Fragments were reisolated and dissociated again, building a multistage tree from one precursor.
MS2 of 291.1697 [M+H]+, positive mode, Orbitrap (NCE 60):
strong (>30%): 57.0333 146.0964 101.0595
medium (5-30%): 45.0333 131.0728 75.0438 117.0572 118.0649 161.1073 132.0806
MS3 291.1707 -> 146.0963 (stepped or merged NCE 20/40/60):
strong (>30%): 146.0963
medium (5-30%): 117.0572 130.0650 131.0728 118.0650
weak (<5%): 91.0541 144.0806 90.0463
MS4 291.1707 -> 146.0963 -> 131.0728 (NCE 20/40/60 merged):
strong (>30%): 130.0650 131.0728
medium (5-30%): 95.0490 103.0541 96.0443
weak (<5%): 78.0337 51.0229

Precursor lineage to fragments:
C16H23N2O3+ -(C6H11NO3)-> C10H12N+ -(CH3)-> C9H9N+
{"formula": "C16H22N2O3", "smiles": "c1(C2CCN(C(=O)C3OCCOC3C)CC2)ccccn1"}
